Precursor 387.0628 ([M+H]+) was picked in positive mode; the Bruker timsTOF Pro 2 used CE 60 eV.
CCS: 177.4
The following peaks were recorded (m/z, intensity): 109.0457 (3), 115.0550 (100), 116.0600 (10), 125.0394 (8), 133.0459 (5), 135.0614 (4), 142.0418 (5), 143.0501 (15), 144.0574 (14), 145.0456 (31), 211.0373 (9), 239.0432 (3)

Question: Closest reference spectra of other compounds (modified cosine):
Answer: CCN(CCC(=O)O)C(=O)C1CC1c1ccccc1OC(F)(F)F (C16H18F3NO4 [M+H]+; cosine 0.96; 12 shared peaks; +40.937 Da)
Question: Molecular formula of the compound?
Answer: C16H13F3N2O4S
Question: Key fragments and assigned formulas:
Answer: 211.0373 C11H6F3O+; 145.0456 C7H7F2O+; 144.0574 C10H8O+; 142.0418 C10H6O+; 125.0394 C7H6FO+
Question: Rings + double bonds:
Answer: 10
Question: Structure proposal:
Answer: s1cc(C(=O)O)nc1CNC(=O)C1CC1c1ccccc1OC(F)(F)F
Question: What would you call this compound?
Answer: 2-[({2-[2-(trifluoromethoxy)phenyl]cyclopropyl}formamido)methyl]-1,3-thiazole-4-carboxylic acid
